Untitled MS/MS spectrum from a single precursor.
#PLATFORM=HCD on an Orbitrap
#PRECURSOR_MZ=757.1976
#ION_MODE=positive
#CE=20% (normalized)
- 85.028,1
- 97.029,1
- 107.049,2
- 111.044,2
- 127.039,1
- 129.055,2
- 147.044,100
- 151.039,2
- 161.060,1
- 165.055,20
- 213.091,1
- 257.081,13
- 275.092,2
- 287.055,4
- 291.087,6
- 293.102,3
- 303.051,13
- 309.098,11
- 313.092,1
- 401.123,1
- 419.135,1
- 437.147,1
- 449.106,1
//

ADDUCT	[M+H]+
DIAGNOSTIC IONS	147.044 = coumaroyl acylium
FORMULA	C36H36O18
RDBE	19
SMILES	CC1OC(OCC2OC(Oc3c(-c4ccc(O)c(O)c4)oc4cc(O)cc(O)c4c3=O)C(O)C(O)C2OC(=O)C=Cc2ccc(O)cc2)C(O)C(O)C1O
NAME	Variabiloside E
